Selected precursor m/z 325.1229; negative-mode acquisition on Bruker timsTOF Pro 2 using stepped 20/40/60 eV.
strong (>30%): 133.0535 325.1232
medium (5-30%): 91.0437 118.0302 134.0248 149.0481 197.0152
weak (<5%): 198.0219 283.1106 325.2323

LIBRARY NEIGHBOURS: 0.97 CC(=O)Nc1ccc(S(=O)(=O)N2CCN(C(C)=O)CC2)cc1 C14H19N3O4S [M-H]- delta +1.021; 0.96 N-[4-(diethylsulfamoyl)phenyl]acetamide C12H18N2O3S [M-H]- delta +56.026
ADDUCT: [M-H]-
NEUTRAL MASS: 326.1300
CANDIDATE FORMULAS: C15H22N2O4S (+0.5 ppm), C18H19ClN4 (+1.1 ppm), C13H24FO6P (+2.2 ppm); 54 CHNOPSFCl formulas within 10 ppm
FORMULA: C15H22N2O4S
PRECURSOR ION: C15H21N2O4S-
SMILES: CC(=O)Nc1ccc(S(=O)(=O)N2CCCCC2C(C)O)cc1
NAME: N-(4-{[2-(1-hydroxyethyl)piperidin-1-yl]sulfonyl}phenyl)acetamide
